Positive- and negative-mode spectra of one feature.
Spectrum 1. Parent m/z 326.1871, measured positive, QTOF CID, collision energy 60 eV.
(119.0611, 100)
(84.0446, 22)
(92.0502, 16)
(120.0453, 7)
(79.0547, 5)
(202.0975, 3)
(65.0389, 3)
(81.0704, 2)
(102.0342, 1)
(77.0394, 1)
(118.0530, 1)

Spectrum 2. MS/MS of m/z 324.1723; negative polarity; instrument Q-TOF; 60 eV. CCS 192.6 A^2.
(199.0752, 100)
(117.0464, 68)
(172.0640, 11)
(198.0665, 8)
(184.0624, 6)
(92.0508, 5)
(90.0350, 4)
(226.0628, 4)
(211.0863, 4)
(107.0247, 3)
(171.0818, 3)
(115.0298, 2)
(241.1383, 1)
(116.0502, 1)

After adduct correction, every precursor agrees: 325.1798 from 326.1871 as [M+H]+; 325.1796 from 324.1723 as [M-H]-.
formula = C19H23N3O2
fragments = from the [M+H]+ precursor, 202.0975 C11H12N3O+, 120.0453 C7H6NO+, 92.0502 C6H6N+, 84.0446 C4H6NO+, 79.0547 C6H7+
smiles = Cc1cc(=O)[nH]c(-c2ccc(NC(=O)CCC3CCCC3)cc2)n1
